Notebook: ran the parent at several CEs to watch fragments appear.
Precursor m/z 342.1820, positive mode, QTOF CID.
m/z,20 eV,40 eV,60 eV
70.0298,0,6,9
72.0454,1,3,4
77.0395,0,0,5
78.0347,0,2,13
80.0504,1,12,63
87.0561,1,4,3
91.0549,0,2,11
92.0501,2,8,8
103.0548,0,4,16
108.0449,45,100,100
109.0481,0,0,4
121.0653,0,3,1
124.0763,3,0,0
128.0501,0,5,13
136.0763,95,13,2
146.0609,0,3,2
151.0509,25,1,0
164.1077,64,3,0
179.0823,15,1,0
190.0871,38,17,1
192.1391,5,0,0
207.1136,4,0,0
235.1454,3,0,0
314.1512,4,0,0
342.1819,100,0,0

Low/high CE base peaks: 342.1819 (C19H24N3O3+) / 108.0449 (C6H6NO+).
Which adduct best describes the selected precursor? [M+H]+
Formula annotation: C19H23N3O3
Elucidated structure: CCOc1ncccc1CNC(=O)N1CCOCC1c1ccccc1
Compound: N-[(2-ethoxypyridin-3-yl)methyl]-3-phenylmorpholine-4-carboxamide
